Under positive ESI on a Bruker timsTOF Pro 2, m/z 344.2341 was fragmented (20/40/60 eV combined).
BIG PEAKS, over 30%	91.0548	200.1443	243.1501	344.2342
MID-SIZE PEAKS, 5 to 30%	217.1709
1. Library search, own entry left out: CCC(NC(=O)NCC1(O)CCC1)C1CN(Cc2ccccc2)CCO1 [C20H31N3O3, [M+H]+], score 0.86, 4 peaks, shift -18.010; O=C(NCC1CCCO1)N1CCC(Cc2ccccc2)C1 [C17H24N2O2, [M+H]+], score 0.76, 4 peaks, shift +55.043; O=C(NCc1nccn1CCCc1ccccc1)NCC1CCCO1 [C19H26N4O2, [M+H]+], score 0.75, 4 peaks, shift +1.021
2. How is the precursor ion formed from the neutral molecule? [M+H]+
3. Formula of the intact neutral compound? C20H29N3O2
4. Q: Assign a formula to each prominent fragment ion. 243.1501 C15H19N2O+; 217.1709 C14H21N2+; 200.1443 C14H18N+; 91.0548 C7H7+
5. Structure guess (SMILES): O=C(NCC1CCCO1)NC1CC2CCC(C1)N2Cc1ccccc1
